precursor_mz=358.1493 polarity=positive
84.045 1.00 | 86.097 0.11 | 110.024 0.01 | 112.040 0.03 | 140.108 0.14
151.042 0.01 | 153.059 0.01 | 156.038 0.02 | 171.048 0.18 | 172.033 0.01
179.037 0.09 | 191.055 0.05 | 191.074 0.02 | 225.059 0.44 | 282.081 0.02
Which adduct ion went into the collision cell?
[M+H]+
What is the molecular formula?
C15H18F3N5O2
Proposed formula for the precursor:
C15H19F3N5O2+
Functional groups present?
lactam; pyrazole; trifluoromethyl
Proposed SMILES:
CC(C)CN1CC(c2nc(-c3cn(C)nc3C(F)(F)F)no2)CC1=O
Which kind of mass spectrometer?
Bruker timsTOF Pro 2
Energy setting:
40 eV
CCS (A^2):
180.0
